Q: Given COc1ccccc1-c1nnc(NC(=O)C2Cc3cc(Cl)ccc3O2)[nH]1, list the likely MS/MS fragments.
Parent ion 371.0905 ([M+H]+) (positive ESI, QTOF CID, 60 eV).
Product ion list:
120.045 <18.3%>
125.016 <100.0%>
148.075 <8.9%>
174.054 <13.2%>
176.070 <82.4%>
191.093 <9.3%>
202.049 <57.1%>
217.072 <9.3%>
Collision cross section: 191.7
